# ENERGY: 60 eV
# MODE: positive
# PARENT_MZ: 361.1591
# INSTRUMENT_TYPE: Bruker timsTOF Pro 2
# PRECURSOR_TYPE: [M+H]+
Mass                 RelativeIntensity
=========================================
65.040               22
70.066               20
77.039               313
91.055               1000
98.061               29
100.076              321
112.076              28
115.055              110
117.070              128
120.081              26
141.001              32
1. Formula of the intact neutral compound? C19H24N2O3S
2. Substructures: tertiary amine; sulfonamide; benzene ring; morpholine
3. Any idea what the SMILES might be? O=S(=O)(NC(Cc1ccccc1)CN1CCOCC1)c1ccccc1
